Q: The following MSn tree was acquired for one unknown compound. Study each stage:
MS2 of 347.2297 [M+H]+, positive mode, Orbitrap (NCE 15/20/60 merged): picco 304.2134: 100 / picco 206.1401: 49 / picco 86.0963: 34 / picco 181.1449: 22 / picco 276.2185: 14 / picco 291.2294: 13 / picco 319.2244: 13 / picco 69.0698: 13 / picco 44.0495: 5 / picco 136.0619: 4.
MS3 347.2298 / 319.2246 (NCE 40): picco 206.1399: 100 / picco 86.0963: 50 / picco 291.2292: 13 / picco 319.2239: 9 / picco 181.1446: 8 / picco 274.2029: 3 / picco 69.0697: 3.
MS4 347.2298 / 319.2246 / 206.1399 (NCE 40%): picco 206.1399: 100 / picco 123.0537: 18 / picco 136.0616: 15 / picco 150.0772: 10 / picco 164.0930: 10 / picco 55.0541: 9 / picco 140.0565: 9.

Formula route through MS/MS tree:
C16H27N8O+, minus N2 gives C16H27N6O+
{"formula": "C16H26N8O", "smiles": "CCC(C)C(C(=O)Nc1n[nH]c(CCC2CCCC2)n1)n1cnnn1"}
